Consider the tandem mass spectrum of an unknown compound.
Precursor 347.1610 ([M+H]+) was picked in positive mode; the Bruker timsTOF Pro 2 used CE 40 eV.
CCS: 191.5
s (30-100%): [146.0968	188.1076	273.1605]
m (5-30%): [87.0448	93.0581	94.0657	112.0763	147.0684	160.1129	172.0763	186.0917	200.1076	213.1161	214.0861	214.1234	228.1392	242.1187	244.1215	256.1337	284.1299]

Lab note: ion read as [M+H]+, so M = 347.1610 - 1.0073 = 346.1537 Da.
Even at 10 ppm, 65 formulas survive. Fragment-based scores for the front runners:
C11H22N8O3S +0.5 ppm, 97%
C11H20ClFN10 -2.2 ppm, 98%
C18H22N2O5 +2.5 ppm, 100%
C16H19FN6O2 -4.7 ppm, 100%
Candidate C18H22N2O5 preferred (+2.5 ppm, RDBE 9); candidates such as C16H19FN6O2 achieve the same coverage only with more heteroatom kinds.
Peak-by-peak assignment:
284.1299 C17H18NO3+, loss of CH5NO2
273.1605 C16H21N2O2+, loss of C2H2O3
228.1392 C15H18NO+, loss of C3H5NO4
214.1234 C14H16NO+, loss of C4H7NO4
188.1076 C12H14NO+, loss of C6H9NO4
172.0763 C11H10NO+, loss of C7H13NO4
160.1129 C11H14N+, loss of C7H9NO5
146.0968 C10H12N+, loss of C8H11NO5
94.0657 C6H8N+, loss of C12H15NO5
Fragments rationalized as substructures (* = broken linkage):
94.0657 *Nc1ccc(*)cc1
The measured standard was 2-{[4-(3-ethyl-2,6-dioxopiperidin-3-yl)phenyl]carbamoyl}-2,2-dimethylacetic acid (C18H22N2O5), SMILES CC(C)(C(=O)O)C(=O)Nc1ccc(C2(CC)CCC(=O)NC2=O)cc1.
